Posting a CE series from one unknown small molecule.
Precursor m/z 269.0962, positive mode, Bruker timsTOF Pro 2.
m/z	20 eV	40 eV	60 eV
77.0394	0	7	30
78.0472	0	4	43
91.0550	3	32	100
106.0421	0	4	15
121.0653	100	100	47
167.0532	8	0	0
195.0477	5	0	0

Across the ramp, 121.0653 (C8H9O+) is the base peak at the low end and 91.0550 (C7H7+) at the high end.
Q: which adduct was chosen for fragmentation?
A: [M+H]+
Q: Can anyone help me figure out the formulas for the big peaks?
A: 121.0653 C8H9O+; 106.0421 C7H6O+; 91.0550 C7H7+; 78.0472 C6H6+; 77.0394 C6H5+
Q: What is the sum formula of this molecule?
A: C12H16N2O3S
Q: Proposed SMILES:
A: CNC(=O)NC(=O)CSCc1cccc(OC)c1
